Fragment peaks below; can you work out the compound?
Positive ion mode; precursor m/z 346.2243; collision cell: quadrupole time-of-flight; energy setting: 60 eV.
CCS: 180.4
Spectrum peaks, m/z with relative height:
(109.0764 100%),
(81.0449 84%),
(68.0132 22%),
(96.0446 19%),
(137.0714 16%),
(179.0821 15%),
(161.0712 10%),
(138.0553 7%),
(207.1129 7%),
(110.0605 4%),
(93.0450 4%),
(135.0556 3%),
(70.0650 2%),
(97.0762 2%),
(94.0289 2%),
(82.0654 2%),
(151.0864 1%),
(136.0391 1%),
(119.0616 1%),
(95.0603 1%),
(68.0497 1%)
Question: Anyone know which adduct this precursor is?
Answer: [M+H]+
Question: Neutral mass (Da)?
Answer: 345.2165
Question: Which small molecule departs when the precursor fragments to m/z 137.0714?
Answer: C11H19N3O
Question: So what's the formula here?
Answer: C18H27N5O2
Question: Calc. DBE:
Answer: 8
Question: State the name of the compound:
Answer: 1-[(1-ethyl-1H-imidazol-2-yl)methyl]-4-(3-ethyl-5-methyl-1,2-oxazole-4-carbonyl)-1,4-diazepane
Question: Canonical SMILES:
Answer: CCc1noc(C)c1C(=O)N1CCCN(Cc2nccn2CC)CC1
